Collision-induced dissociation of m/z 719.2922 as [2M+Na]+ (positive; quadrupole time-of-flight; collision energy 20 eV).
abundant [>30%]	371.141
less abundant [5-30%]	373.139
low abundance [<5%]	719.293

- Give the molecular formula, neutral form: C18H24N2O3S
- What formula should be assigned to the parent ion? C36H48N4NaO6S2+
